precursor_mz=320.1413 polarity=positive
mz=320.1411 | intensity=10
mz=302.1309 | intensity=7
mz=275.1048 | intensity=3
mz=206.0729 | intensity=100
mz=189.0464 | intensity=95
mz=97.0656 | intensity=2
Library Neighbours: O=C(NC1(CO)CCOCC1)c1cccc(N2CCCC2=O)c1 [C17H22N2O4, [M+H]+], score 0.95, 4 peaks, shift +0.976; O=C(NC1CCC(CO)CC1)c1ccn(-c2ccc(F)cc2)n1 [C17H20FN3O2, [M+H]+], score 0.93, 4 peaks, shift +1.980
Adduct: [M+H]+
Candidate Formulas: C18H22ClNO2 (+0.4 ppm), C16H18FN3O3 (+2.5 ppm), C14H26NO3PS (-9.6 ppm); 44 CHNOPSFCl formulas within 10 ppm
Formula: C16H18FN3O3
Smiles: O=C(NC1(CO)CCOCC1)c1ccn(-c2cccc(F)c2)n1
Name: 1-(3-fluorophenyl)-N-[4-(hydroxymethyl)oxan-4-yl]-1H-pyrazole-3-carboxamide
Instrument: Bruker timsTOF Pro 2
Collision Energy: 20 eV
